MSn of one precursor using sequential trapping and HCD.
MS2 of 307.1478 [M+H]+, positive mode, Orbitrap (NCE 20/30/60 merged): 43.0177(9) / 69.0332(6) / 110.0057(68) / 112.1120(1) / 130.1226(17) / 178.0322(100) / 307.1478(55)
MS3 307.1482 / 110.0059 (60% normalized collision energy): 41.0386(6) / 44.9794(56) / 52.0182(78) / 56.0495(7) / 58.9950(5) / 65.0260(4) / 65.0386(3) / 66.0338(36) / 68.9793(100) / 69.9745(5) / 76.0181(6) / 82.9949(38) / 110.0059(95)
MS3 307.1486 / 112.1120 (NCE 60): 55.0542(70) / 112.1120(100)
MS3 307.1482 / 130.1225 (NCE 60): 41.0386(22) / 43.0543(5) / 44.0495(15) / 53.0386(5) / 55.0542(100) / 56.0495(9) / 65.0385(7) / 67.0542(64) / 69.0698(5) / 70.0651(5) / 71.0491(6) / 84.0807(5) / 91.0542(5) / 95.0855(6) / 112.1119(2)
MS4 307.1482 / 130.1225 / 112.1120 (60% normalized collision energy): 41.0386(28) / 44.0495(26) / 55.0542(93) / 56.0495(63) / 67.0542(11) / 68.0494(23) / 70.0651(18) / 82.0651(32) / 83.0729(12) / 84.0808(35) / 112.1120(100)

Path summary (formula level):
C16H23N2O2S+, minus C9H9NO2S gives C7H14N+
C16H23N2O2S+, minus C9H7NOS gives C7H16NO+, minus H2O gives C7H14N+
{"formula": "C16H22N2O2S", "smiles": "Cc1oc(-c2cccs2)nc1CN1CCCC(CCO)C1"}
